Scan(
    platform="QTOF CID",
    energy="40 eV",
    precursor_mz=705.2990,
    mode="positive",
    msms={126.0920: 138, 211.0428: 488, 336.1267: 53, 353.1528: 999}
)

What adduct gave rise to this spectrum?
[2M+H]+
So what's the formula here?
C17H24N2O4S
Annotate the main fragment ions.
353.1528 C17H25N2O4S+; 211.0428 C10H11O3S+; 126.0920 C7H12NO+
Detected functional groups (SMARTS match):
lactam, sulfonamide, benzene ring
SMILES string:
CC1(C)Cc2cc(S(=O)(=O)NC3CCC(=O)NC3(C)C)ccc2O1
